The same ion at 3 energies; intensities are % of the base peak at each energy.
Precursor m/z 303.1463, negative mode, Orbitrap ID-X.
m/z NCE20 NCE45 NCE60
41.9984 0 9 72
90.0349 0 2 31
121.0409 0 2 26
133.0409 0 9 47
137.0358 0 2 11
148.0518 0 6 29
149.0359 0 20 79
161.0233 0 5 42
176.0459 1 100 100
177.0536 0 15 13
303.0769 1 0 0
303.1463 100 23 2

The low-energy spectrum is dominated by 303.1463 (C15H19N4O3-), the high-energy spectrum by 176.0459 (C8H6N3O2-).
1. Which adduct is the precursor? [M-H]-
2. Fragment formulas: 177.0536 C8H7N3O2-; 176.0459 C8H6N3O2-; 149.0359 C7H5N2O2-; 148.0518 C7H6N3O-; 137.0358 C6H5N2O2-; 133.0409 C7H5N2O-; 121.0409 C6H5N2O-; 90.0349 C6H4N-
3. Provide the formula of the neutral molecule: C15H20N4O3
4. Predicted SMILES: CC1CCN(C(=O)C(=O)N2CCc3c(nc[nH]c3=O)C2)CC1
